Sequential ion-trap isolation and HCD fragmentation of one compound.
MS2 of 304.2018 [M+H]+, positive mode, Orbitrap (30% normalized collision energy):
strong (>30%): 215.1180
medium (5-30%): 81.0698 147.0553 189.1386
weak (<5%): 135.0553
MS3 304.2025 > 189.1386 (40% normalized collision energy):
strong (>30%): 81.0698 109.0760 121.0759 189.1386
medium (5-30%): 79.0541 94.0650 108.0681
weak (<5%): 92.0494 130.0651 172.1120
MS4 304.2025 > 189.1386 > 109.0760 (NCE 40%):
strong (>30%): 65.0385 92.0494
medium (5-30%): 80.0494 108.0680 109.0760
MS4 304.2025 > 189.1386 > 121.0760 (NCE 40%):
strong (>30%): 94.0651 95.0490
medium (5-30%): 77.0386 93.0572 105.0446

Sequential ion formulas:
C17H26N3O2+ -(C5H9NO2)-> C12H17N2+ -(C6H8)-> C6H9N2+
C17H26N3O2+ -(C5H9NO2)-> C12H17N2+ -(C5H8)-> C7H9N2+
Formula	C17H25N3O2
Smiles	CC(O)CCNC(=O)Nc1ccccc1N1CC2CCC1C2
